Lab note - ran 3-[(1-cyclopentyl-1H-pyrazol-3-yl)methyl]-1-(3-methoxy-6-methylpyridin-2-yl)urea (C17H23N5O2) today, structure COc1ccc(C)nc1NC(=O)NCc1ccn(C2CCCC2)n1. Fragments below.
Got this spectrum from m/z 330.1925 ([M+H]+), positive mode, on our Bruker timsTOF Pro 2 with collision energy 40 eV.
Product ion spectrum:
165.0663,100.0 [C8H9N2O2+] 149.1081,38.4 [C9H13N2+] 81.0452,21.2 [C4H5N2+] 92.0500,15.9 [C6H6N+] 150.0432,7.9 139.0874,7.7 [C7H11N2O+]
124.0636,4.7 122.0604,3.5 [C7H8NO+]
Collision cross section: 178.9
